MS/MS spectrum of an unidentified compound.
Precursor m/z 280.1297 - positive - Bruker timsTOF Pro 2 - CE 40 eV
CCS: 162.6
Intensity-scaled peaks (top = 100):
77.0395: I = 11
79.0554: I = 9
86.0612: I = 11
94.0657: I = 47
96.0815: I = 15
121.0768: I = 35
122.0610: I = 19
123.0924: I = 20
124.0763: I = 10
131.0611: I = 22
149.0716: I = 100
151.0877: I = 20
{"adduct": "[M+H]+", "neutral_mass": "279.1219", "precursor_ion": "C13H18N3O4+", "formula": "C13H17N3O4", "rdbe": "7", "smiles": "CC(C)c1ncncc1C(=O)N1CCOC(C(=O)O)C1", "name": "4-[4-(propan-2-yl)pyrimidine-5-carbonyl]morpholine-2-carboxylic acid"}
